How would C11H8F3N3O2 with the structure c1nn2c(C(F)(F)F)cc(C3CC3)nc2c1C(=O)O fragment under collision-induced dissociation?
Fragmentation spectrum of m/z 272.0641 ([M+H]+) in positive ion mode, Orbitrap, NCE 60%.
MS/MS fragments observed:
65.0383 [0.20] 129.0445 [0.31] 130.0523 [0.50] 140.0304 [0.18]
141.0383 [0.26] 152.0304 [0.34] 156.0553 [0.31](C9H6N3+) 157.0632 [0.33](C9H7N3+)
179.0414 [1.00] 186.0461 [0.19](C10H5FN3+) 199.0476 [0.67] 206.0524 [0.68](C10H6F2N3+)
207.0363 [0.19] 272.0641 [0.19](C11H9F3N3O2+)
